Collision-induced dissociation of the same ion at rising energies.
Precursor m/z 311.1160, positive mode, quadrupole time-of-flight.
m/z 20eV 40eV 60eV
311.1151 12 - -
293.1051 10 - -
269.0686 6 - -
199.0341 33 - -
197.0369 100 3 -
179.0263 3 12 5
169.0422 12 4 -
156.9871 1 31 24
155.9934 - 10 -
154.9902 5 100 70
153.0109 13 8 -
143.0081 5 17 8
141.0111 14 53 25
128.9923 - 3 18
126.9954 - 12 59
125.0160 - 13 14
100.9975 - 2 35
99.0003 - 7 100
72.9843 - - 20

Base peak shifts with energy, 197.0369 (C10H10ClO2+) first, then 99.0003 (C5H4Cl+) at the top of the ramp.
Which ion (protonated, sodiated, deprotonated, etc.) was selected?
[M+H]+
Product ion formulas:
293.1051 C15H18ClN2O2+; 197.0369 C10H10ClO2+; 179.0263 C10H8ClO+; 169.0422 C9H10ClO+; 154.9902 C7H4ClO2+; 153.0109 C8H6ClO+; 141.0111 C7H6ClO+; 126.9954 C6H4ClO+
Which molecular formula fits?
C15H19ClN2O3
Resolved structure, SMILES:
CCCOc1ccc(Cl)cc1C(=O)NCC1CCC(=O)N1
